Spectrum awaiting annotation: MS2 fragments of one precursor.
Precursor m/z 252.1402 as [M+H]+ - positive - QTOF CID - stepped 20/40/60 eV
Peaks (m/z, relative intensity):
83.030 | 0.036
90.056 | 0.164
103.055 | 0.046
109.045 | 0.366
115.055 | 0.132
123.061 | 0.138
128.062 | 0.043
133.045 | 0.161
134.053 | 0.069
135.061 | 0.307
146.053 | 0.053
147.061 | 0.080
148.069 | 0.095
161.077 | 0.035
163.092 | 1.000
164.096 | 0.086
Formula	C14H18FNO2
Smiles	COCC(=O)NC1c2cccc(F)c2CCC1C
